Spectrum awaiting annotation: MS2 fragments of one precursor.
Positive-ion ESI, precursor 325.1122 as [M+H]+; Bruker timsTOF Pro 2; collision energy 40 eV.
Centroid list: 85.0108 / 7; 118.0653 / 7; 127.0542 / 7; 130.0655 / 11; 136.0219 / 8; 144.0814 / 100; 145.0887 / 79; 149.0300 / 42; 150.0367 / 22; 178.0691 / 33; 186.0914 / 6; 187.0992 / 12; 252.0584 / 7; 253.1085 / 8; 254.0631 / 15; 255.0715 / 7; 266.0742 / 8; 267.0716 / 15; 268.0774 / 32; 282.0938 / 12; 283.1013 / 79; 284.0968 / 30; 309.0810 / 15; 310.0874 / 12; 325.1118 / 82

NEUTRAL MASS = 324.1045
PRECURSOR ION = C17H17N4OS+
NEUTRAL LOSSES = C2H2O (ketene) to 283.1013
FORMULA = C17H16N4OS
RDBE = 12
GROUPS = amide, benzene ring, thiazole
SMILES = CCc1sc(-c2cnccn2)nc1-c1ccc(NC(C)=O)cc1
